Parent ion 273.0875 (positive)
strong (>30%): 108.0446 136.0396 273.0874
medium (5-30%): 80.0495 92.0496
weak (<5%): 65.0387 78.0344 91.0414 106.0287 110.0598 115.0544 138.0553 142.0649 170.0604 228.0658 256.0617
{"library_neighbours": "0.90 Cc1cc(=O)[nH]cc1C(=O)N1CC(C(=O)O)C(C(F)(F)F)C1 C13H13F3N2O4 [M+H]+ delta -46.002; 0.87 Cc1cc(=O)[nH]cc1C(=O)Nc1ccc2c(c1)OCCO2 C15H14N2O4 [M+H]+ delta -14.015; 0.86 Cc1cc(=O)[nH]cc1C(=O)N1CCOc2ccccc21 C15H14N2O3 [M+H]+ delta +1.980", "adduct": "[M+H]+", "neutral_mass": "272.0797", "formula": "C14H12N2O4", "fragments": "136.0396 C7H6NO2+; 108.0446 C6H6NO+; 80.0495 C5H6N+", "smiles": "Cc1cc(=O)[nH]cc1C(=O)Nc1ccc2c(c1)OCO2", "instrument": "Bruker timsTOF Pro 2", "collision_energy": "stepped 20/40/60 eV", "ccs": "165.0"}
